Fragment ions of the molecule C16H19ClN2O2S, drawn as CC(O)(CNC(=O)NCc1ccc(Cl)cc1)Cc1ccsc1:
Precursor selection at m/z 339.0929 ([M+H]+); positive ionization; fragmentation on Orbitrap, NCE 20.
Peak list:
strong (>30%): 137.0419 [C8H9S+] 154.0684 [C8H12NS+] 321.0823 [C16H18ClN2OS+]
medium (5-30%): 70.0650 [C4H8N+] 172.0791 [C8H14NOS+]
weak (<5%): 97.0106 [C5H5S+] 125.0153 [C7H6Cl+] 142.0418 [C7H9ClN+] 185.0477 [C8H10ClN2O+] 197.0476 [C9H10ClN2O+] 261.0499
